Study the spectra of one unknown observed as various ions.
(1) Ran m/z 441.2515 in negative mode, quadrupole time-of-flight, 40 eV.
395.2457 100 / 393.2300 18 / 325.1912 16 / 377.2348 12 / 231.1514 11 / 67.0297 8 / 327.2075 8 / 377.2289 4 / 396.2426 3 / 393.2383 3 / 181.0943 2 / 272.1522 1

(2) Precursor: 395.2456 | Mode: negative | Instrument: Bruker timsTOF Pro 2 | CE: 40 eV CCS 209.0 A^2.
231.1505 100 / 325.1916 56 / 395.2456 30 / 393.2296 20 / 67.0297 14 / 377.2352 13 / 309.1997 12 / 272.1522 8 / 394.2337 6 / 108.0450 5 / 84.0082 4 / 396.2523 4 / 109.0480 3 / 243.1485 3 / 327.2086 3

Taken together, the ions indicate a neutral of 396.2533 from 441.2515 as [M+HCOO]-, 396.2529 from 395.2456 as [M-H]-.
Question: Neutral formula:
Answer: C23H32N4O2
Question: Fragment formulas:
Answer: from the [M+HCOO]- precursor, 395.2457 C23H31N4O2-; 377.2348 C23H29N4O-; 327.2075 C20H27N2O2-; 231.1514 C14H19N2O-; 67.0297 C3H3N2-
Question: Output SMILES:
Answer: CC1(C(=O)NC2CC(Cn3cccn3)CC2O)CCN(Cc2ccccc2)CC1
Question: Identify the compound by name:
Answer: rac-1-benzyl-N-[(1R,2R)-2-hydroxy-4-[(1H-pyrazol-1-yl)methyl]cyclopentyl]-4-methylpiperidine-4-carboxamide
